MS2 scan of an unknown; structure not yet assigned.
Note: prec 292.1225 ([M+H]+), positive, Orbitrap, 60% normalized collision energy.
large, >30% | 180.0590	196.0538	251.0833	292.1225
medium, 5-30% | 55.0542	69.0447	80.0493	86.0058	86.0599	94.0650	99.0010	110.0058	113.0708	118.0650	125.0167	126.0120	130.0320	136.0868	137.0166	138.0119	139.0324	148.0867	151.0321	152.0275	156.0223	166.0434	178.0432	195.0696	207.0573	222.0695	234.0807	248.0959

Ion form [M+H]+; neutral M computed as 292.1225 - 1.0073 = 291.1152.
5 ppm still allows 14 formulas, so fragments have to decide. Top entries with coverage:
C13H17N5OS -0.5 ppm, 100%
C7H16F3N5O4 -0.7 ppm, 71%
C8H20F2N3O4P -2.5 ppm, 71%
Annotation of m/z 86.0058 as C3H4NS+ requires C13H17N5OS; C7H16F3N5O4 cannot supply it.
Record: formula C13H17N5OS; mass accuracy -0.5 ppm; RDBE 8; chosen by fragment support.
Assigned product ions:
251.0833 C10H13N5OS+, loss of C3H5
248.0959 C11H14N5S+, loss of C2H4O
207.0573 C8H9N5S+, loss of C5H9O
151.0321 C7H7N2S+, loss of C6H11N3O
137.0166 C6H5N2S+, loss of C7H13N3O
125.0167 C5H5N2S+, loss of C8H13N3O
110.0058 C5H4NS+, loss of C8H14N4O
86.0058 C3H4NS+, loss of C10H14N4O
55.0542 C4H7+, loss of C9H11N5OS
Bond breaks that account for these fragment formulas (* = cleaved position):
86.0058 *c1csc(*)n1
55.0542 *CCCC*
Compound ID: 4-(4-{5H,6H,7H,8H-[1,2,4]triazolo[4,3-a]pyridin-3-yl}-1,3-thiazol-2-yl)morpholine; molecular formula C13H17N5OS; SMILES c1sc(N2CCOCC2)nc1-c1nnc2n1CCCC2
